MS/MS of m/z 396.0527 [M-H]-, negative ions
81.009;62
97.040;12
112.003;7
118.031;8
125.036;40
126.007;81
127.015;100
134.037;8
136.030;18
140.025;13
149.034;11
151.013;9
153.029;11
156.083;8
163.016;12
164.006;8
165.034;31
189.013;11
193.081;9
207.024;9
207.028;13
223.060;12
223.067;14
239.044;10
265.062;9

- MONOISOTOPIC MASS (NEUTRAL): 397.0596
- Which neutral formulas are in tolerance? C10H17Cl2N9O2S (-0.8 ppm), C17H17Cl2N3O4 (+0.9 ppm), C18H13Cl2N7 (-2.4 ppm), C14H21FNO5PS2 (+4.3 ppm); 195 CHNOPSFCl formulas within 10 ppm
- Deduce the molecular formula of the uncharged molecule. C17H17Cl2N3O4
- Major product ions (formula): 223.060 C9H9N3O4-, 207.028 C8H5N3O4-, 127.015 C4H3N2O3-, 125.036 C5H5N2O2-, 81.009 C3HN2O-
- Translate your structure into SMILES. COc1c(C(=O)N2CCC(c3c(Cl)cccc3Cl)CC2)[nH]c(=O)[nH]c1=O
- Which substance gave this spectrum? 6-[4-(2,6-dichlorophenyl)piperidine-1-carbonyl]-5-methoxy-1,2,3,4-tetrahydropyrimidine-2,4-dione
- Instrument: Bruker timsTOF Pro 2
- Collision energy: 60 eV
- Collision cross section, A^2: 193.5
